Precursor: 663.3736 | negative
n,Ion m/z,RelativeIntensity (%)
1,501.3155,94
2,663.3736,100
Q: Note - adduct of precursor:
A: [M-H]-
Q: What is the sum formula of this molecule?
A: C36H56O11
Q: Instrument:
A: Orbitrap ID-X
Q: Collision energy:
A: 20% (normalized)
